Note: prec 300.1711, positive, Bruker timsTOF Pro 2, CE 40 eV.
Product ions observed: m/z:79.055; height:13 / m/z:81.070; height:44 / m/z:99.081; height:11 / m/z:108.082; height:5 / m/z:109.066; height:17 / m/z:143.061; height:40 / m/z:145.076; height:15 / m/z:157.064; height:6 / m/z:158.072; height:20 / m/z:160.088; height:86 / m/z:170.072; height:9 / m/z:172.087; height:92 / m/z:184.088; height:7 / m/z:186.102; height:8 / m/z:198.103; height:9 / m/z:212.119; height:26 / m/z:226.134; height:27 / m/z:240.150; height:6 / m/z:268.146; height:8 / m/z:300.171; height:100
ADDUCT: [M+H]+
FORMULA: C17H21N3O2
SMILES: c12c(C)cccc1ncnc2N1CCCCC1CC(=O)OC
